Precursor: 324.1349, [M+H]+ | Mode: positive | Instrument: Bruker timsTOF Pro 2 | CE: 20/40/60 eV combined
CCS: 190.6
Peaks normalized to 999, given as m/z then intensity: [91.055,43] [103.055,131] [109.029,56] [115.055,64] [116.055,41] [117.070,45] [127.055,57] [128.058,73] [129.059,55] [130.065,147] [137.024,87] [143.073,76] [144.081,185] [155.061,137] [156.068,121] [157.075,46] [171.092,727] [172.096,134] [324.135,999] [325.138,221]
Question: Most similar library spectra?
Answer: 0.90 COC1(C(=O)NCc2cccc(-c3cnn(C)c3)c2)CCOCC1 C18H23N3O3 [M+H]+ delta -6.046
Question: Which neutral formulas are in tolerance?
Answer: C18H17N3O3 (+2.0 ppm), C10H18F5N3O3 (+2.4 ppm), C15H24ClF2NS (-3.0 ppm), C18H20ClF2N (+7.4 ppm), C15H21N3O3S (-8.5 ppm); 42 CHNOPSFCl formulas within 10 ppm
Question: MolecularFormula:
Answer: C18H17N3O3
Question: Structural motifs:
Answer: amide; phenol; benzene ring; pyrazole
Question: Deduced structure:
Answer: C(=O)(NCc1cccc(-c2cnn(C)c2)c1)c1cc(O)cc(O)c1
